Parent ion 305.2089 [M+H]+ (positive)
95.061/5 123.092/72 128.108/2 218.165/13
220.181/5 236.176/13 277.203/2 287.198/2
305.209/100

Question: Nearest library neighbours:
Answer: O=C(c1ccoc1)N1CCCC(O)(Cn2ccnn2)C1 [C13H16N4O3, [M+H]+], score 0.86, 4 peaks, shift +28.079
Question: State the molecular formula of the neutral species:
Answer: C15H24N6O
Question: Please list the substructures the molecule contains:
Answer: alcohol; tertiary amine; piperidine; pyrazole
Question: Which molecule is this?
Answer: 1-[2-(1-ethyl-1H-pyrazol-4-yl)ethyl]-3-[(1H-1,2,3-triazol-1-yl)methyl]piperidin-3-ol
Question: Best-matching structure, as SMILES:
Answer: CCn1cc(CCN2CCCC(O)(Cn3ccnn3)C2)cn1
Question: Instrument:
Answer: Bruker timsTOF Pro 2
Question: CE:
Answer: 20 eV
Question: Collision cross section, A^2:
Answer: 168.2
